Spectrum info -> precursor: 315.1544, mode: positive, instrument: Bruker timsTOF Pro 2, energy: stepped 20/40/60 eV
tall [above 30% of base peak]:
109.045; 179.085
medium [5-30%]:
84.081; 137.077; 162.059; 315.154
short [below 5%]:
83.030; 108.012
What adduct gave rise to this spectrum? [M+H]+. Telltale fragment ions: 109.045 = fluorobenzyl. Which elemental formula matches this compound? C15H23FN2O2S. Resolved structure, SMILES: CCC(NCC1CCCN1S(C)(=O)=O)c1ccccc1F.
